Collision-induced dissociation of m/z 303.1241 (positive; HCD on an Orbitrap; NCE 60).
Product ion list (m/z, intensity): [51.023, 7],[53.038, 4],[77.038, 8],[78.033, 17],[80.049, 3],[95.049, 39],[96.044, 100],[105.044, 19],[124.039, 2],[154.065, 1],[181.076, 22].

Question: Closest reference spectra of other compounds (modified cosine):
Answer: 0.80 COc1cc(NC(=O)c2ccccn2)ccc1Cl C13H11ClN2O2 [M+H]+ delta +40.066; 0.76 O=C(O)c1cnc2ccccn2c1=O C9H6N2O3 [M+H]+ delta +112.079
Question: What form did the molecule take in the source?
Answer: [M+H]+
Question: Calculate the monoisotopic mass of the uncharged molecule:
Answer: 302.1168
Question: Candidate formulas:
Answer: C18H14N4O (+0.2 ppm), C12H19ClF4N2 (-1.5 ppm), C13H14F4N4 (+4.5 ppm); 22 CHNOPSFCl formulas within 5 ppm
Question: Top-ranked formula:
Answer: C18H14N4O
Question: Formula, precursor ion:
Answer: C18H15N4O+
Question: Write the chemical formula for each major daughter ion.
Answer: 181.076 C12H9N2+, 105.044 C6H5N2+, 80.049 C5H6N+, 78.033 C5H4N+, 77.038 C6H5+
Question: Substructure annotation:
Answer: amide; benzene ring; pyridine
Question: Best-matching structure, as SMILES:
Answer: O=C(NN=C(c1ccccc1)c1ccccn1)c1ccccn1
